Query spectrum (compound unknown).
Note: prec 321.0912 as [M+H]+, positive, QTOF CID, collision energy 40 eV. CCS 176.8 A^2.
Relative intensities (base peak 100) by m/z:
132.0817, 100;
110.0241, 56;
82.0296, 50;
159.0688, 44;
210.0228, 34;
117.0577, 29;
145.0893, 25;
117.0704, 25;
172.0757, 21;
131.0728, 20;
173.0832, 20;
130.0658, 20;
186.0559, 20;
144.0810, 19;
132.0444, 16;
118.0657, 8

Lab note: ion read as [M+H]+, so M = 321.0912 - 1.0073 = 320.0839 Da.
Elemental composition C15H16N2O4S (+2.6 ppm, RDBE 9), picked from 79 formulas within 10 ppm.
Interpretation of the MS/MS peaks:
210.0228 C9H8NO3S+, loss of C6H9NO
159.0688 C10H9NO+, loss of C5H8NO3S
132.0817 C9H10N+, loss of C6H7NO4S
110.0241 C5H4NO2+, loss of C10H13NO2S
82.0296 C4H4NO+, loss of C11H13NO3S
Substructures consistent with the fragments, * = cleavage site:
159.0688 *C(=O)N1CCCc2cc(*)ccc21
132.0817 *c1ccc2c(c1)CCCN2*
110.0241 *C(=O)c1cc(C)no1
82.0296 *c1cc(C)no1
The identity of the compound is Cc1cc(C(=O)N2CCCc3cc(S(C)(=O)=O)ccc32)on1, formula C15H16N2O4S.
